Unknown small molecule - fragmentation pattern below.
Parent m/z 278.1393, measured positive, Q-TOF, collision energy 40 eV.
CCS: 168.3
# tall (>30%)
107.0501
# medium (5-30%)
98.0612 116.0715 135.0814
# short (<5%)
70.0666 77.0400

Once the [M+H]+ adduct is accounted for, M = 278.1393 - 1.0073 = 277.1320 Da.
16 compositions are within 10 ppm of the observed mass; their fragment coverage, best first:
C8H19N7O2S -0.3 ppm, 100%
C15H19NO4 +2.2 ppm, 100%
C9H20N5O3P +5.9 ppm, 100%
C13H16FN5O -6.7 ppm, 100%
Coverage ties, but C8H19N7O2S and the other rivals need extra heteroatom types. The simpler C15H19NO4 is right (+2.2 ppm; RDBE 7).
Assigned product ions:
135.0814 C9H11O+, loss of C6H9NO3
116.0715 C5H10NO2+, loss of C10H10O2
107.0501 C7H7O+, loss of C8H13NO3; hydroxybenzyl
98.0612 C5H8NO+, loss of C10H12O3
77.0400 C6H5+, loss of C9H15NO4; phenyl
Pretty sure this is CCOc1ccc(CC(=O)N2CCC(C(=O)O)C2)cc1 - formula checks out as C15H19NO4.
